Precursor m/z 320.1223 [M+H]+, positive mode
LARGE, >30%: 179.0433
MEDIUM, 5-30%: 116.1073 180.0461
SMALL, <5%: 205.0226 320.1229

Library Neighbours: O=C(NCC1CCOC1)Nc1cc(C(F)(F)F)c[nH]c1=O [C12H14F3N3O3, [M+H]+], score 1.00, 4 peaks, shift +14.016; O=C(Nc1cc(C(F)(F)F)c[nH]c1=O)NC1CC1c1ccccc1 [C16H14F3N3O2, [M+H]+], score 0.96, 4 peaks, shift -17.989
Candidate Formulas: C13H16F3N3O3 (+2.0 ppm), C11H13N9O3 (+2.8 ppm), C9H23FN3O4PS (+6.1 ppm), C16H21N3S2 (-8.4 ppm), C13H22ClN3O2S (+9.1 ppm); 48 CHNOPSFCl formulas within 10 ppm
Formula: C13H16F3N3O3
Smiles: O=C(NCC1CCCOC1)Nc1cc(C(F)(F)F)c[nH]c1=O
Instrument: Bruker timsTOF Pro 2
Collision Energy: 20 eV
Ccs: 165.8
